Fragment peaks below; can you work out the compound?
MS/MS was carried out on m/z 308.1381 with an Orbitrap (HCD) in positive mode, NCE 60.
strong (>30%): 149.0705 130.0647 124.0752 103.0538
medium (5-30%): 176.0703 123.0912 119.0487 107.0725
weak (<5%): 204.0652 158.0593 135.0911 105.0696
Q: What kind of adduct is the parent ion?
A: [M+H]+
Q: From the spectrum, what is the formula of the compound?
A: C18H17N3O2
Q: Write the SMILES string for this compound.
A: Cc1ccc(-c2ocnc2C(=O)Nc2cc(C)nc(C)c2)cc1
